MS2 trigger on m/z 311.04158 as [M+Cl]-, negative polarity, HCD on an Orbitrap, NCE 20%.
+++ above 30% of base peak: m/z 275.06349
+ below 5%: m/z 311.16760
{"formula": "C11H11F3N2O3", "smiles": "CC(C)C(=O)Nc1ccc([N+](=O)[O-])c(C(F)(F)F)c1", "name": "flutamide"}
